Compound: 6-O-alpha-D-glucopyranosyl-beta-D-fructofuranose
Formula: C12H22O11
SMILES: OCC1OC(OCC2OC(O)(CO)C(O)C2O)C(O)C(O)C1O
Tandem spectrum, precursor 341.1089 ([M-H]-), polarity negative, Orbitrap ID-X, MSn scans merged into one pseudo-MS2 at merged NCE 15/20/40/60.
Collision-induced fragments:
#;m/z;Rel. Int.;assignment
1;41.0031;0.071;C2HO-
2;43.0187;0.056;C2H3O-
3;55.0188;0.128;C3H3O-
4;59.0136;1.000;C2H3O2-
5;71.0137;0.484;C3H3O2-
6;73.0293;0.122;C3H5O2-
7;85.0293;0.089;C4H5O2-
8;89.0242;0.413;C3H5O3-
9;95.0136;0.042;C5H3O2-
10;101.0243;0.362;C4H5O3-
11;113.0244;0.117;C5H5O3-
12;119.0347;0.176;C4H7O4-
13;143.0346;0.091;C6H7O4-
14;161.0451;0.128;C6H9O5-
15;179.0557;0.640;C6H11O6-
16;221.0664;0.323;C8H13O7-
